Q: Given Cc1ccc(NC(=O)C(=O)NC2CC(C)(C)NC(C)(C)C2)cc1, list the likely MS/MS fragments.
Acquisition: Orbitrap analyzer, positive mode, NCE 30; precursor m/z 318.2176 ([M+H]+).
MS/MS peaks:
peaks = {
    318.219: (24, "C18H28N3O2+"),
    245.129: (100, "C14H17N2O2+"),
    140.143: (4, "C9H18N+"),
    123.117: (79, "C9H15+"),
    110.060: (4, "C6H8NO+"),
    84.080: (43, "C5H10N+"),
    81.070: (7, "C6H9+"),
    58.065: (100, "C3H8N+")
}
